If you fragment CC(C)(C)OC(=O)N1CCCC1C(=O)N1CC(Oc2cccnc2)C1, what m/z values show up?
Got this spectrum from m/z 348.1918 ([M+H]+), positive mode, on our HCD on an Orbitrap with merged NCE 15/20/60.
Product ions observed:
{248.139, 100} [C13H18N3O2+] {70.065, 89} [C4H8N+] {96.044, 14} [C5H6NO+] {151.087, 8} [C8H11N2O+] {292.130, 3} [C14H18N3O4+]
